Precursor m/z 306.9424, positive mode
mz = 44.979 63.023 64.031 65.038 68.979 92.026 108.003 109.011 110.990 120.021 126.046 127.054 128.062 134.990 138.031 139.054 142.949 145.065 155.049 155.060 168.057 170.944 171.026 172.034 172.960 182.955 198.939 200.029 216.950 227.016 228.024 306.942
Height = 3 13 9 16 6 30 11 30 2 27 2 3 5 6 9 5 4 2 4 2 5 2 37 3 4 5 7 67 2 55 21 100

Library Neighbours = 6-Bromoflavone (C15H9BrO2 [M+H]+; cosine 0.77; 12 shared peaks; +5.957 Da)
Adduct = [M+H]+
Formula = C13H7BrO2S
Fragments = 228.024 C13H8O2S+, 227.016 C13H7O2S+, 200.029 C12H8OS+
Neutral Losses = Br (a bromine radical) to 228.024, BrH (hydrogen bromide) to 227.016
Class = Benzopyrans / 1-benzopyrans
Groups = benzene ring, thiophene, aryl bromide
Smiles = O=c1cc(-c2cccs2)oc2ccc(Br)cc12
Instrument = Orbitrap ID-X, MSn scans merged into one pseudo-MS2
Collision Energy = NCE 20/40/60 merged
